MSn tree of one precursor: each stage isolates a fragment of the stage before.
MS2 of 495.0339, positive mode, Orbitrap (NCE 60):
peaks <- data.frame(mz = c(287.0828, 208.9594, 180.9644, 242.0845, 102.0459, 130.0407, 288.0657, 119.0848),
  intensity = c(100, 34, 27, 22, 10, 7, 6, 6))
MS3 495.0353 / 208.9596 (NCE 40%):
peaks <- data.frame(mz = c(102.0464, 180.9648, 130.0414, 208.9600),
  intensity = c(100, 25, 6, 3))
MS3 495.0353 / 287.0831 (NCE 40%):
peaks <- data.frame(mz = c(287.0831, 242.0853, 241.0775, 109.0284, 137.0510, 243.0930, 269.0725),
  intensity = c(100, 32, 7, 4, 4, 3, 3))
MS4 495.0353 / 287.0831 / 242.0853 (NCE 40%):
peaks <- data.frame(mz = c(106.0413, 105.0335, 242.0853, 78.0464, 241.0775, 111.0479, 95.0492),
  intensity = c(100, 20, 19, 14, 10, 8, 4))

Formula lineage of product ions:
C24H17BrFN2O4+, minus C15H11FN2O3 gives C9H6BrO+
C24H17BrFN2O4+, minus C9H5BrO gives C15H12FN2O3+, minus CHO2 gives C14H11FN2O+
Adduct: [M+H]+
Formula: C24H16BrFN2O4
Smiles: O=C(O)Cc1ccc2oc(-c3ccc(NC(=O)C=Cc4ccc(Br)cc4)c(F)c3)nc2c1
